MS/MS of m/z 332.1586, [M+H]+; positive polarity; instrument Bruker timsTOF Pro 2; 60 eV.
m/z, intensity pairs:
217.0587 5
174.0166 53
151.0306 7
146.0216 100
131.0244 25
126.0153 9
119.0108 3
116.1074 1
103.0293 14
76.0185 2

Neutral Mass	331.1508
Precursor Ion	C15H21F3N3O2+
Formula	C15H20F3N3O2
Rdbe	6
Smiles	CC1(C)CN(CCNC(=O)c2cnccc2C(F)(F)F)CCO1
